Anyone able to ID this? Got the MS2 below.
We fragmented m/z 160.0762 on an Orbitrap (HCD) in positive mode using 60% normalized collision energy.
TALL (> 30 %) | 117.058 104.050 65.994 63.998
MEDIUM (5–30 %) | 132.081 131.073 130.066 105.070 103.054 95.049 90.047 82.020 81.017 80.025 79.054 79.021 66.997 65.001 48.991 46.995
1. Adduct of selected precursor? [M+H-H2O]+
2. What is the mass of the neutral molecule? 177.0790
3. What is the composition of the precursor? C10H10NO+
4. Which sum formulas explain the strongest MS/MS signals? 132.081 C9H10N+; 131.073 C9H9N+; 130.066 C9H8N+; 117.058 C8H7N+; 104.050 C7H6N+; 95.049 C6H7O+; 90.047 C7H6+; 79.054 C6H7+
5. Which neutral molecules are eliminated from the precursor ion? CO (carbon monoxide) to 132.081; CH2O (formaldehyde) to 130.066
6. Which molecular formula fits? C10H11NO2
7. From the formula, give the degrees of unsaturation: 6
8. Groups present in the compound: carboxylic acid; aniline nitrogen; benzene ring
9. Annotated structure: O=C(O)c1ccc2c(c1)CCCN2
